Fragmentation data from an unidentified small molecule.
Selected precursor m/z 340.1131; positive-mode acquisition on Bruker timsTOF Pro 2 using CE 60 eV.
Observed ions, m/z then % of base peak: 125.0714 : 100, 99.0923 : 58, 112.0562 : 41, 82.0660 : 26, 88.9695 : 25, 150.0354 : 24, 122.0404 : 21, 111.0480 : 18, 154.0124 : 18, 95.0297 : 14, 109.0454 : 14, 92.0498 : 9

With [M+H]+ as the ion type, we get M = 340.1131 - 1.0073 = 339.1058.
There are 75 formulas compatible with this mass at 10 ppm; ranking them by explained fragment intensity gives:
C15H18FN3O3S +1.6 ppm, 100%
C9H19FN7O2PS +4.6 ppm, 100%
C10H13F4N7O2 -2.5 ppm, 93%
Tied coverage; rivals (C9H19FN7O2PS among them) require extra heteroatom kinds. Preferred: C15H18FN3O3S, +1.6 ppm, RDBE 8.
So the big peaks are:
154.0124 C7H5FNS+, loss of C8H14N2O3
150.0354 C8H5FNO+, loss of C7H14N2O2S
125.0714 C6H9N2O+, loss of C9H10FNO2S
122.0404 C7H5FN+, loss of C8H14N2O3S
112.0562 C6H7FN+, loss of C9H12N2O3S
109.0454 C7H6F+, loss of C8H13N3O3S; fluorobenzyl
99.0923 C5H11N2+, loss of C10H8FNO3S
95.0297 C6H4F+, loss of C9H15N3O3S
88.9695 C2HO2S+, loss of C13H18FN3O
Substructure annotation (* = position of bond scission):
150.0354 *CC(=O)Nc1cccc(F)c1
125.0714 *c1nc(CC(C)C)no1
112.0562 *Nc1cccc(F)c1
95.0297 *c1cccc(F)c1
Formula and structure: C15H18FN3O3S; CC(C)Cc1noc(CS(=O)CC(=O)Nc2cccc(F)c2)n1
